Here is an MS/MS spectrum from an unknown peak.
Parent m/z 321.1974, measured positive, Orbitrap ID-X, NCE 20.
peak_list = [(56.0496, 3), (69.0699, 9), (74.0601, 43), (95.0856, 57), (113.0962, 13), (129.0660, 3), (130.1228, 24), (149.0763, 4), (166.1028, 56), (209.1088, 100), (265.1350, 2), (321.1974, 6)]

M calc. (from [M+H]+): 321.1974 - 1.0073 = 320.1901 Da
5 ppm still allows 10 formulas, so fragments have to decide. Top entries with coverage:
C18H25FN2O2 +0.4 ppm, 100%
C19H29O2P -1.2 ppm, 58%
C13H26ClFN6 +3.0 ppm, 54%
C15H26F2N2O3 -3.2 ppm, 49%
C21H24N2O +3.9 ppm, 48%
m/z 166.1028 fits C18H25FN2O2 (as C10H13FN+) and rules out C19H29O2P.
C18H25FN2O2 explains the most fragment signal, so it is taken as the formula (+0.4 ppm, 7 rings plus double bonds).
So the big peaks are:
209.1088 C11H14FN2O+, loss of C7H12O
166.1028 C10H13FN+, loss of C8H13NO2
130.1228 C7H16NO+, loss of C11H10FNO
95.0856 C7H11+, loss of C11H15FN2O2
74.0601 C3H8NO+, loss of C15H18FNO
Matched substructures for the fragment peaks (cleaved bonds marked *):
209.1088 *NC(=O)NCC1(c2ccc(F)cc2)CC1
166.1028 *NCC1(c2ccc(F)cc2)CC1
130.1228 *NC1CCOC(C)(C)C1
Conclusion: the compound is CC1(C)CC(NC(=O)NCC2(c3ccc(F)cc3)CC2)CCO1, formula C18H25FN2O2.
